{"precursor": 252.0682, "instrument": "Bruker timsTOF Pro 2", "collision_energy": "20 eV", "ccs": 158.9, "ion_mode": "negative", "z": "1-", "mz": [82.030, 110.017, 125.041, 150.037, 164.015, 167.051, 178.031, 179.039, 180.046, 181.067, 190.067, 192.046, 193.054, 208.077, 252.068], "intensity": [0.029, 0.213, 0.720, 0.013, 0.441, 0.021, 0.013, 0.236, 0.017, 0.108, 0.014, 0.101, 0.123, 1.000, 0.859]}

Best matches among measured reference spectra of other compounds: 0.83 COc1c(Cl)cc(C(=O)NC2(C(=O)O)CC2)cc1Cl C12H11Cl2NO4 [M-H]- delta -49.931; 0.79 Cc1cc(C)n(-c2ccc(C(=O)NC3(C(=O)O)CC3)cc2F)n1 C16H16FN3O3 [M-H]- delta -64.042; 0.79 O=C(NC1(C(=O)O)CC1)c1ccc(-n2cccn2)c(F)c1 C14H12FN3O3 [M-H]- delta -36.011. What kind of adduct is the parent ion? [M-H]-. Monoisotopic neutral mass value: 253.0750. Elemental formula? C12H12FNO4. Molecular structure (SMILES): COc1cc(C(=O)NC2(C(=O)O)CC2)ccc1F.
